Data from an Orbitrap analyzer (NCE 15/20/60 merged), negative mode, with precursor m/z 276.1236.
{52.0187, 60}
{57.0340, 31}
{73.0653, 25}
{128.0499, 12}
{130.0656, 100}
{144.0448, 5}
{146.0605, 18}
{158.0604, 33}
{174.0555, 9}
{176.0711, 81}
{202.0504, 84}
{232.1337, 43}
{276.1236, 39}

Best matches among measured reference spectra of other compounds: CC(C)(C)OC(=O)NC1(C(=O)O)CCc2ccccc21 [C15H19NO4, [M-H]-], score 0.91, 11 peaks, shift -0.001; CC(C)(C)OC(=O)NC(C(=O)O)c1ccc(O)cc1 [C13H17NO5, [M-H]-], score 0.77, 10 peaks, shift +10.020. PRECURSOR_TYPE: [M-H]-. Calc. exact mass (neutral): 277.1314. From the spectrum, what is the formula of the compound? C15H19NO4. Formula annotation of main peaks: 232.1337 C14H18NO2-, 202.0504 C11H8NO3-, 176.0711 C10H10NO2-, 158.0604 C10H8NO-, 130.0656 C9H8N-, 73.0653 C4H9O-, 57.0340 C3H5O-, 52.0187 C3H2N-. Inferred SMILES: CC(C)(C)OC(=O)N1c2ccccc2CCC1C(=O)O.
